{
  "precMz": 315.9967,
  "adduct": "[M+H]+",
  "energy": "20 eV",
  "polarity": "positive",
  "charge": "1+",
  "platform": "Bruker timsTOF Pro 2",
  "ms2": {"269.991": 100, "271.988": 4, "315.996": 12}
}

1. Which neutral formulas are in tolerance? C13H11Cl2NO2S (+2.1 ppm), C9H6F5N3S2 (-9.2 ppm), C12H8ClFNO4P (+9.8 ppm); 74 CHNOPSFCl formulas within 10 ppm
2. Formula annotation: C13H11Cl2NO2S
3. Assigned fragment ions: 269.991 C12H10Cl2NS+
4. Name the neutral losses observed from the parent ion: CH2O2 (formic acid (or H2O + CO)) to 269.991
5. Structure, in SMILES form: CC(C)(C(=O)O)c1csc(-c2c(Cl)cccc2Cl)n1
